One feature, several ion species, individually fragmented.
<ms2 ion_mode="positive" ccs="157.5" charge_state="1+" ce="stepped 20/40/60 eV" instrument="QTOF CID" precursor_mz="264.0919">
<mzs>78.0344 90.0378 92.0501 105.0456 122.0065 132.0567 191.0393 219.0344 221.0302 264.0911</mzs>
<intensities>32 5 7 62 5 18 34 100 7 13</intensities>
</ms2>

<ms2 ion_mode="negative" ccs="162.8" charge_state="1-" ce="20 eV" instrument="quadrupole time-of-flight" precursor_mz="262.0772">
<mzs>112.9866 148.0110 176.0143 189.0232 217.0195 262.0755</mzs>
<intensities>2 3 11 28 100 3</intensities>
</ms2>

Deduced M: 263.0846 from 264.0919 as [M+H]+, 263.0845 from 262.0772 as [M-H]-.
What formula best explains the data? C11H13N5OS. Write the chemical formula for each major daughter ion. from the [M+H]+ precursor, 219.0344 C9H7N4OS+; 191.0393 C8H7N4S+; 90.0378 C3H8NS+; 78.0344 C5H4N+. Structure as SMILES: CN(C)C(=O)CSc1n[nH]c(-c2ccccn2)n1.
